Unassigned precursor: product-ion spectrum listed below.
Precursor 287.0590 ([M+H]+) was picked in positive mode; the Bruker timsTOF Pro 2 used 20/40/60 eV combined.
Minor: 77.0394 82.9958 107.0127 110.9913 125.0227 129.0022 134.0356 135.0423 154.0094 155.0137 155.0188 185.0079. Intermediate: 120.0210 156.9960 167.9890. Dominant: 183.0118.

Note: [M+H]+ assumed; M = 287.0590 - 1.0073 = 286.0517 Da.
10 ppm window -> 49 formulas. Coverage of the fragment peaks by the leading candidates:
C12H14O6S +2.1 ppm, 97%
C13H10N4O2S -2.5 ppm, 99%
C8H13F3N4S2 -5.8 ppm, 93%
C10H11FN4O3S -6.5 ppm, 98%
C8H8ClFN8O +8.3 ppm, 95%
Tied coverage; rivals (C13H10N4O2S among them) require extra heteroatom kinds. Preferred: C12H14O6S, +2.1 ppm, RDBE 6.
My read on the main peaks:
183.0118 C8H7O3S+, loss of C4H8O3
167.9890 C7H4O3S+, loss of C5H11O3
156.9960 C6H5O3S+, loss of C6H10O3
134.0356 C8H6O2+, loss of C4H9O4S
120.0210 C7H4O2+, loss of C5H11O4S
Annotated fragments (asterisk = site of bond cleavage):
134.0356 *c1ccc2c(c1)OCCO2
The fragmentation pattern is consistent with COC(=O)CCS(=O)(=O)c1ccc2c(c1)OCCO2, formula C12H14O6S.
